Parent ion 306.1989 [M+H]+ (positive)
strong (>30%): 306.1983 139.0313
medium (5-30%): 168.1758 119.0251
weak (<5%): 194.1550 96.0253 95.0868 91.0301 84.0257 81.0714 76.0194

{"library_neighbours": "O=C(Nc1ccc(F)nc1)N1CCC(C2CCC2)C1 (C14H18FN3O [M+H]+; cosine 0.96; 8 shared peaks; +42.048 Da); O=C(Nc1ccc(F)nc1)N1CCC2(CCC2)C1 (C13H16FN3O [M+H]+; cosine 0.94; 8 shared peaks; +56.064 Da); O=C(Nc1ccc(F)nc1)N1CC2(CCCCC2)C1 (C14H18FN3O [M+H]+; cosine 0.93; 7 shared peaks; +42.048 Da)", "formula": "C17H24FN3O", "smiles": "CC1CCN(C(=O)Nc2ccc(F)nc2)CC12CCCCC2", "name": "N-(6-fluoropyridin-3-yl)-5-methyl-2-azaspiro[5.5]undecane-2-carboxamide", "instrument": "Bruker timsTOF Pro 2", "collision_energy": "20/40/60 eV combined"}
